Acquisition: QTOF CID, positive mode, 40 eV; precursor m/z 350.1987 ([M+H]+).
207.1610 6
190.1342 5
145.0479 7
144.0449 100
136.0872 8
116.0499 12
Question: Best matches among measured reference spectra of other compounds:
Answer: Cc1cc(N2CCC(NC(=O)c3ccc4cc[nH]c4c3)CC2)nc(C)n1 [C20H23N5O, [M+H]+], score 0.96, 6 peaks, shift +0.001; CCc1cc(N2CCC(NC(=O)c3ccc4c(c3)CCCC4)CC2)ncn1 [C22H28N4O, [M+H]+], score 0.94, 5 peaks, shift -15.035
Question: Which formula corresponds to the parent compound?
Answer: C20H23N5O
Question: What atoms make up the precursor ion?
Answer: C20H24N5O+
Question: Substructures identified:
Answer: amide; benzene ring; indole; piperidine; pyrimidine
Question: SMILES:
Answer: Cc1cc(N2CCC(NC(=O)c3ccc4[nH]ccc4c3)CC2)nc(C)n1
